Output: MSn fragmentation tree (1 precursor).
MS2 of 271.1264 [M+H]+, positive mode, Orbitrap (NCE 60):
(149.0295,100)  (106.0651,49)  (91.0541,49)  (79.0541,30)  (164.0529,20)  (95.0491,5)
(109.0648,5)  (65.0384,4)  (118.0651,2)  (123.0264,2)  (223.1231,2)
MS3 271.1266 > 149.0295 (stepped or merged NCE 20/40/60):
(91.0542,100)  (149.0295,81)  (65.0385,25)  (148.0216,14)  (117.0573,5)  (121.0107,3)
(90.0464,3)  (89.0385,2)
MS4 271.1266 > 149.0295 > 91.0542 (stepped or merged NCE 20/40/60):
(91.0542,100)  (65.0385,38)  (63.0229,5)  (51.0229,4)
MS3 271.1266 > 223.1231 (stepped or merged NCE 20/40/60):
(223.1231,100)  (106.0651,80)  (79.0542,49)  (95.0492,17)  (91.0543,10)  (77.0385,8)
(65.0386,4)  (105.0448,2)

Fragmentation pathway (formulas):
C16H19N2S+ -(C8H12N)-> C8H7NS+ -(CNS)-> C7H7+
C16H19N2S+ -(CH4S)-> C15H15N2+
Deduce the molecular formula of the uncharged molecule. C16H18N2S
Identify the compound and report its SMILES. CSC(=Nc1ccc(C)cc1)Nc1ccc(C)cc1
